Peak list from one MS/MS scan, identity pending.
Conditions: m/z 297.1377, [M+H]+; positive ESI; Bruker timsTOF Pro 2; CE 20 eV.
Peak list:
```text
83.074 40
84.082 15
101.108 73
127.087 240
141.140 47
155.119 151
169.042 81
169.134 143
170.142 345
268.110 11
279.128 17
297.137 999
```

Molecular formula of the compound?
C15H21ClN2O2
Which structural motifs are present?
amide, primary amine, benzene ring, pyrrolidine, aryl chloride
SMILES:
CCC(Oc1ccccc1Cl)C(=O)N1CCC(CN)C1
